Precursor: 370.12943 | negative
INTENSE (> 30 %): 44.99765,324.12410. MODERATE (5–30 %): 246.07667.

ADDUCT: [M+HCOO]-
NEUTRAL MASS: 325.1314
CANDIDATE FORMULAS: C19H19NO4 (-0.6 ppm), C14H22F3NO2S (-3.4 ppm), C12H16F5N5 (-4.2 ppm), C9H21Cl2N9 (+4.7 ppm); 25 CHNOPSFCl formulas within 5 ppm
FORMULA: C19H19NO4
FRAGMENTS: 324.12410 C19H18NO4-, 246.07667 C13H12NO4-, 44.99765 CHO2-
NEUTRAL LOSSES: CH2O2 (formic acid from the adduct) to 324.12410
SMILES: O=C(NCC(O)(c1ccccc1)C1CC1)c1ccc2c(c1)OCO2
INSTRUMENT: Orbitrap ID-X
COLLISION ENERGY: 20% (normalized)
